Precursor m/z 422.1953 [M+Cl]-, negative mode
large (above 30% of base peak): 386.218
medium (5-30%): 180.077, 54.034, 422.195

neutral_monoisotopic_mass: 387.2270. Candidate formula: C20H29N5O3. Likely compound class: Organoheterocyclic compounds > Diazinanes > Piperazines. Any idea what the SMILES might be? COc1ccccc1N1CCN(CCCNc2cc(=O)n(C)c(=O)n2C)CC1. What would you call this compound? urapidil. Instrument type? Orbitrap ID-X. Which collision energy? NCE 15/20/60 merged.
